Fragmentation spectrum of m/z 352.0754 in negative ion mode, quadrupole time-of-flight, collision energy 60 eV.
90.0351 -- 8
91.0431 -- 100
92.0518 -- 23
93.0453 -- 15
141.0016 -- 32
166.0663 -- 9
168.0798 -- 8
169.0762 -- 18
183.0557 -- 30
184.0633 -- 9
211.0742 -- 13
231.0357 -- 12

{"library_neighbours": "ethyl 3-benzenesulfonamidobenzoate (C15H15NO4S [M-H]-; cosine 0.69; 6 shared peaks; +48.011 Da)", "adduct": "[M-H]-", "formula": "C18H15N3O3S", "precursor_ion": "C18H14N3O3S-", "smiles": "c1cc(NS(=O)(=O)c2ccccc2)cc(C(=O)Nc2ccncc2)c1"}
